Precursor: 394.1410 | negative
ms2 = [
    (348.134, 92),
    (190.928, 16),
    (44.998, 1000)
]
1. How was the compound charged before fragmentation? [M+HCOO]-
2. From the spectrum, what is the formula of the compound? C20H19N3O3
3. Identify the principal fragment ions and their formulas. 348.134 C20H18N3O3-; 44.998 CHO2-
4. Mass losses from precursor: CH2O2 (formic acid from the adduct) to 348.134
5. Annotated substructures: amide; benzene ring; pyrazole
6. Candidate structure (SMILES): Cn1nccc1-c1ccc(CCNC(=O)c2ccc3c(c2)OCO3)cc1
7. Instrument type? Orbitrap ID-X
8. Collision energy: NCE 15
